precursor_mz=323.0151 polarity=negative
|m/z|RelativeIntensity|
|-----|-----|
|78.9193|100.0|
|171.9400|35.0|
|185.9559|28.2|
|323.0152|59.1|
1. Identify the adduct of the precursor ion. [M-H]-
2. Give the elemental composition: C12H13BrN4O2
3. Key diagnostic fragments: 78.9193 = bromide
4. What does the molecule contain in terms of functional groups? amide, pyridine, pyrazole, aryl bromide
5. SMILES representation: Cc1cc(NC(=O)Cn2cc(Br)ccc2=O)n(C)n1
6. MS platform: Bruker timsTOF Pro 2
7. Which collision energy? stepped 20/40/60 eV
8. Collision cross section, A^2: 168.2
